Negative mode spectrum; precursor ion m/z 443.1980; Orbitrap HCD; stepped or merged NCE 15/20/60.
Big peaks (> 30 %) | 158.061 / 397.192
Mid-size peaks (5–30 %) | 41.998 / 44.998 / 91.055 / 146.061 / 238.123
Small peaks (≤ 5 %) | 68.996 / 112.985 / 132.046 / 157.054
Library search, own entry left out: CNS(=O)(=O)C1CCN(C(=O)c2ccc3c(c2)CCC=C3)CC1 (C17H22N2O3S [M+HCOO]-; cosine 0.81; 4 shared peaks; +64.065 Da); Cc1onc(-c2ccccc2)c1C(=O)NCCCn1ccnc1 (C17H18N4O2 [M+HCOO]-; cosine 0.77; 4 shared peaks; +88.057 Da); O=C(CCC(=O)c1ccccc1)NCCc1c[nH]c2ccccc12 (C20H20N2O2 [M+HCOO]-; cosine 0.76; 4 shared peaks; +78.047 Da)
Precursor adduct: [M+HCOO]-
What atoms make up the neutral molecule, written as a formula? C26H26N2O2
Product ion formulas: 397.192 C26H25N2O2-, 238.123 C16H16NO-, 158.061 C10H8NO-, 146.061 C9H8NO-, 41.998 CNO-
Structural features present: amide; lactam; benzene ring
Tentative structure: c1cccc(CC(Cc2ccccc2)C(=O)NC(C)c2ccc3c(c2)CC(=O)N3)c1
